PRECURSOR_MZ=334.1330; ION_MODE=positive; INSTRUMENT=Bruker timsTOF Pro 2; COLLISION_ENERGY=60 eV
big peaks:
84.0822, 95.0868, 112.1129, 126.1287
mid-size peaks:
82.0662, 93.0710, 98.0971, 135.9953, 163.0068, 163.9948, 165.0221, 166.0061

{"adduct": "[M+H]+", "precursor_ion": "C17H21ClN3O2+", "fragments": "165.0221 C8H6ClN2+, 163.0068 C8H4ClN2+, 126.1287 C8H16N+, 112.1129 C7H14N+, 98.0971 C6H12N+, 95.0868 C7H11+, 84.0822 C5H10N+, 82.0662 C5H8N+", "diagnostic_ions": "84.0822 = tetrahydropyridinium (piperidine type)", "formula": "C17H20ClN3O2", "groups": "amide, benzene ring, piperidine, pyrimidine, aryl chloride", "smiles": "CCC1CCCCN1C(=O)Cn1cnc2ccc(Cl)cc2c1=O", "name": "6-chloro-3-[2-(2-ethylpiperidin-1-yl)-2-oxoethyl]-3,4-dihydroquinazolin-4-one"}
